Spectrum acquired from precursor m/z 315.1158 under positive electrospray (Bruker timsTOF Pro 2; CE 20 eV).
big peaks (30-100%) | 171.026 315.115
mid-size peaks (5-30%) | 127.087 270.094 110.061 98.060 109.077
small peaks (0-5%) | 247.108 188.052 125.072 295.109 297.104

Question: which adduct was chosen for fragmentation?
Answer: [M+H]+
Question: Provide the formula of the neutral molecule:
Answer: C14H16F2N2O4
Question: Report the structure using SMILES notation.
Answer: NC(=O)C1(O)CCN(C(=O)c2cccc(OC(F)F)c2)CC1
